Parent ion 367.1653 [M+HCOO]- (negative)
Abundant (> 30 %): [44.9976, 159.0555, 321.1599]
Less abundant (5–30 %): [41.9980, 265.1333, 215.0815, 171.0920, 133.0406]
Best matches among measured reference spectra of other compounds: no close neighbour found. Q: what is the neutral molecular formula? C20H22N2O2. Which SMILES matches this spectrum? Cc1cc(C)cc(C(=O)Nc2cccc(N3CCCCC3=O)c2)c1. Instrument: Orbitrap ID-X. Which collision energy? NCE 60%.
